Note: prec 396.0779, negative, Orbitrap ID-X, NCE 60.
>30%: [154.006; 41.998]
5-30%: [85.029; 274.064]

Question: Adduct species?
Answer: [M+Cl]-
Question: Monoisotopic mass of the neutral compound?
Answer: 361.1081
Question: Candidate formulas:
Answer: C10H22ClFN5O4P (+0.8 ppm), C19H20ClNO4 (+1.1 ppm), C15H13F2N7O2 (-3.8 ppm); 47 CHNOPSFCl formulas within 5 ppm
Question: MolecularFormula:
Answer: C19H20ClNO4
Question: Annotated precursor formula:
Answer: C19H20Cl2NO4-
